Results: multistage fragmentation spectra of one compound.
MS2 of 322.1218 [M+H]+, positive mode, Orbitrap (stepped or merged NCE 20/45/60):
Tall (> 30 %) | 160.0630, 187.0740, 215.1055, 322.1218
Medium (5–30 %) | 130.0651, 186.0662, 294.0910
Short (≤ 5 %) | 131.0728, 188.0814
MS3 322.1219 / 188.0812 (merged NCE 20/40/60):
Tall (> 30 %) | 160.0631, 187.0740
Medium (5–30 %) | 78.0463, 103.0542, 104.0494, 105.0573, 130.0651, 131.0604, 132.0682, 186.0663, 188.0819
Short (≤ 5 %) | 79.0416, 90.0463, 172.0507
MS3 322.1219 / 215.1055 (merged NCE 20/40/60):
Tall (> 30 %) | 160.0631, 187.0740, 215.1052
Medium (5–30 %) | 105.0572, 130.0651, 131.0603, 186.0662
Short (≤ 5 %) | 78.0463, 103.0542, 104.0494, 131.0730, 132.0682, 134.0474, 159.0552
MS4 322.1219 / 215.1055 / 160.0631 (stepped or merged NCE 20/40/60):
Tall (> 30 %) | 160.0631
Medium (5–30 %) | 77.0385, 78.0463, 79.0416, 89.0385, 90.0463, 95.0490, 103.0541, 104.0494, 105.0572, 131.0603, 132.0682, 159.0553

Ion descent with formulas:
C15H20N3O3S+, minus C5H10O2S gives C10H10N3O+
Formula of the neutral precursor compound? C15H19N3O3S. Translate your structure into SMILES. CCCS(=O)(=O)Nc1cccc(-c2ccc(OCC)nn2)c1.
